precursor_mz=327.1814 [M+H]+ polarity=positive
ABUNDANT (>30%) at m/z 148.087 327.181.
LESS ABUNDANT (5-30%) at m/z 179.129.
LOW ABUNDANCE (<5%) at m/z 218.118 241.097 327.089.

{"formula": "C18H22N4O2", "precursor_ion": "C18H23N4O2+", "smiles": "COc1cccc(CC(=O)N(C)C2CN(c3ccc(C)nn3)C2)c1", "instrument": "Orbitrap ID-X", "collision_energy": "20% (normalized)"}
